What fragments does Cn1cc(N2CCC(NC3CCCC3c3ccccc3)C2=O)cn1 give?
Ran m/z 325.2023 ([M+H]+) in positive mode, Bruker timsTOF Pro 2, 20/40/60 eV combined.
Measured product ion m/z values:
m/z (Th)	intensity	Ion
325.203	55	C19H25N4O+
188.145	10	C13H18N+
181.109	72	C8H13N4O+
164.083	39	C8H10N3O+
145.102	38	C11H13+
136.088	2	C7H10N3+
136.052	3	C6H6N3O+
122.072	2	C6H8N3+
110.072	29	C5H8N3+
108.057	4	C5H6N3+
95.061	2	C5H7N2+
91.055	100	C7H7+
Ion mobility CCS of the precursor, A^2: 181.8
